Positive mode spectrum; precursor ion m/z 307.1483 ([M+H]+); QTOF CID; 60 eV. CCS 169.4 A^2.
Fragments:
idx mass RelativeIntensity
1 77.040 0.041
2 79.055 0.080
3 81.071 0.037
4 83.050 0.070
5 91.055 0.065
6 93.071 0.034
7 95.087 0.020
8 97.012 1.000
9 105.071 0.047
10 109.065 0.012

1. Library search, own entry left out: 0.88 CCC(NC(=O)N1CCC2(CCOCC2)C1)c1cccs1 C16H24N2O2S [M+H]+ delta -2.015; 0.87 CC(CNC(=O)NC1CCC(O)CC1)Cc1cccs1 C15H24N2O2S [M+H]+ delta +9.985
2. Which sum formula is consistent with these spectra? C16H22N2O2S
3. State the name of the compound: 3-{4-oxaspiro[bicyclo[3.2.0]heptane-6,1'-cyclopentan]-7-yl}-1-[(thiophen-2-yl)methyl]urea
4. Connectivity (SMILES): O=C(NCc1cccs1)NC1C2CCOC2C12CCCC2
